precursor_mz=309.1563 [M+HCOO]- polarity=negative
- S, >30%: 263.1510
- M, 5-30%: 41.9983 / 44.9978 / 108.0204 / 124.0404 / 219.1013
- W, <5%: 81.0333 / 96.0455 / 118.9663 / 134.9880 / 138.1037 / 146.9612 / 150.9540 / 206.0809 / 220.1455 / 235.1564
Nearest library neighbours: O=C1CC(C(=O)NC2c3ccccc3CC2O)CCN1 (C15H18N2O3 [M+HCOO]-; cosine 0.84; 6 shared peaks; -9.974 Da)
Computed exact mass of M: 264.1586
Give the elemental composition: C13H20N4O2
Major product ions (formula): 263.1510 C13H19N4O2-, 219.1013 C11H13N3O2-, 124.0404 C6H6NO2-, 108.0204 C4H2N3O-, 41.9983 CNO-
NEUTRAL_LOSSES: CH2O2 (formic acid from the adduct) to 263.1510
Which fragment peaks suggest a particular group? 41.9983 = cyanate
Tentative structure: CC(C)Cn1cc(NC(=O)C2CCNC(=O)C2)cn1
Instrument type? Orbitrap ID-X, MSn scans merged into one pseudo-MS2
Which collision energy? NCE 15/20/40/60 merged
